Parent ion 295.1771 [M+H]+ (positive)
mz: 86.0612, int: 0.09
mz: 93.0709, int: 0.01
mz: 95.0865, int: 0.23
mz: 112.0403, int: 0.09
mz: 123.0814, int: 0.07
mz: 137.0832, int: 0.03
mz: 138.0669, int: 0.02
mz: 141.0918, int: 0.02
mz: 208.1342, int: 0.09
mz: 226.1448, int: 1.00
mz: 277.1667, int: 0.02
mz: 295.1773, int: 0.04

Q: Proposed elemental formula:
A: C14H22N4O3
Q: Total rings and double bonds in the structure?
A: 6
Q: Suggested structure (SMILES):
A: O=C(CCCn1cncn1)NC1CCCCCC1C(=O)O
Q: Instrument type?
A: Bruker timsTOF Pro 2
Q: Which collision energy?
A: stepped 20/40/60 eV
Q: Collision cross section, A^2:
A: 166.9
